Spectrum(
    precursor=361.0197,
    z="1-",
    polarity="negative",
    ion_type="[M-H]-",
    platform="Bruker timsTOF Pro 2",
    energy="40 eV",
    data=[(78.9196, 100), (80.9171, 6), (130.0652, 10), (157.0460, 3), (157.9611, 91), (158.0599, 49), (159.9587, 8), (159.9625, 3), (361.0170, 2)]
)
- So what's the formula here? C16H15BrN2O3
- Characteristic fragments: 78.9196 = bromide
- In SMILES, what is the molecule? Cn1cc(Br)cc1C(=O)N1Cc2ccccc2CC1C(=O)O
